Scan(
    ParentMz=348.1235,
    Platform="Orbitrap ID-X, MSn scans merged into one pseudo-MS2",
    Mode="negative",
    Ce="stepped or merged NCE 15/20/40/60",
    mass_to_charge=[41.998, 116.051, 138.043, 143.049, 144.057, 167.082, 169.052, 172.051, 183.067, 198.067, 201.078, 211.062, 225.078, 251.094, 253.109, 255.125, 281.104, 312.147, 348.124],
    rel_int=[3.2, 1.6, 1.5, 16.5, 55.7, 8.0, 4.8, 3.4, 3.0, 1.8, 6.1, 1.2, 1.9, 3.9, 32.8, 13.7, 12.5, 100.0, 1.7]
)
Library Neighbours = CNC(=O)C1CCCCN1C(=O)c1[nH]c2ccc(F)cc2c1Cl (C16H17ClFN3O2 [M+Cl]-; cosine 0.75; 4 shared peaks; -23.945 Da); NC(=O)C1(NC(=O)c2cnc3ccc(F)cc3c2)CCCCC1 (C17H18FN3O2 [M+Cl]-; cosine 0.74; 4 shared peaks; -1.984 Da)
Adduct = [M+Cl]-
Candidate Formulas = C16H19N5O2 (+0.7 ppm), C13H23ClF3N3 (+2.7 ppm), C11H20ClN9 (+3.4 ppm); 13 CHNOPSFCl formulas within 5 ppm
Formula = C16H19N5O2
Neutral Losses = ClH (hydrogen chloride) to 312.147
Smiles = CNC(=O)C1CCCCN1C(=O)c1cccc(-c2ncn[nH]2)c1
